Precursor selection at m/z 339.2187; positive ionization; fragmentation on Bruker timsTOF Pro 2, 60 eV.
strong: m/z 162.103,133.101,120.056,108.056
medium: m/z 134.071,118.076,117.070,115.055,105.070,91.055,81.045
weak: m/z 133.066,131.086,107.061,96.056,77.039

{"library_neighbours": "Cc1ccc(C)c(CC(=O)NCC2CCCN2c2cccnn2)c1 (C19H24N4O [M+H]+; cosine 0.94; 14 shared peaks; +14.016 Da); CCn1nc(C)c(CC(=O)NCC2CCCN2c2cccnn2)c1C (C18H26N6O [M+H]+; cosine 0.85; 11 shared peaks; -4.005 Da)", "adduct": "[M+H]+", "candidate_formulas": "C17H35FOS2 (+0.3 ppm), C20H26N4O (+2.3 ppm), C16H31FO6 (+2.8 ppm), C20H34S2 (+3.6 ppm); 24 CHNOPSFCl formulas within 10 ppm", "formula": "C20H26N4O", "fragments": "162.103 C9H12N3+, 133.101 C10H13+, 108.056 C5H6N3+", "smiles": "Cc1cc(C)c(CC(=O)NCC2CCCN2c2cccnn2)c(C)c1", "name": "N-{[1-(pyridazin-3-yl)pyrrolidin-2-yl]methyl}-2-(2,4,6-trimethylphenyl)acetamide"}
